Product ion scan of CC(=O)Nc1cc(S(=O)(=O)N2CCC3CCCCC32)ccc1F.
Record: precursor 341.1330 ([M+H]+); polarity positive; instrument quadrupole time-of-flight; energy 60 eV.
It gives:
82.066 3 C5H8N+
83.030 11
90.034 22 C6H4N+
110.040 100 C6H5FN+
124.056 5 C7H7FN+
127.997 3 C5H3FNS+
152.052 8 C8H7FNO+
